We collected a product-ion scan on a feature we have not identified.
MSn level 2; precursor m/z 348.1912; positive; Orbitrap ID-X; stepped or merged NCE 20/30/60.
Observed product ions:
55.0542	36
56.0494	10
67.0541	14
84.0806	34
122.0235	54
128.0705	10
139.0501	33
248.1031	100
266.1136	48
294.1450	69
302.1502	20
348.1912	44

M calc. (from [M+H]+): 348.1912 - 1.0073 = 347.1839 Da
18 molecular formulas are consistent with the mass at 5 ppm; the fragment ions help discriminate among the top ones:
C16H27F2N3OS -1.1 ppm, 77%
C18H25N3O4 -1.7 ppm, 100%
C11H25N9O2S -3.7 ppm, 100%
Tied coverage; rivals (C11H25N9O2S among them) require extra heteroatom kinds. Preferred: C18H25N3O4, -1.7 ppm, RDBE 8.
How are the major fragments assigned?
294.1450 C14H20N3O4+, loss of C4H6
266.1136 C12H16N3O4+, loss of C6H10
248.1031 C12H14N3O3+, loss of C6H12O
139.0501 C6H7N2O2+, loss of C12H19NO2
122.0235 C6H4NO2+, loss of C12H22N2O2
84.0806 C5H10N+, loss of C13H16N2O4; tetrahydropyridinium (piperidine type)
55.0542 C4H7+, loss of C14H19N3O4
Parts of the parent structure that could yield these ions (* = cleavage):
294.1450 *Oc1cc(C(=O)NC2CCN(C(=O)OCC)CC2)ccn1
266.1136 *OC(=O)N1CCC(NC(=O)c2ccnc(O*)c2)CC1
122.0235 *Oc1cc(C(*)=O)ccn1
84.0806 *C1CCN(*)CC1
Conclusion: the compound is CCOC(=O)N1CCC(NC(=O)c2ccnc(OCC3CC3)c2)CC1, formula C18H25N3O4.
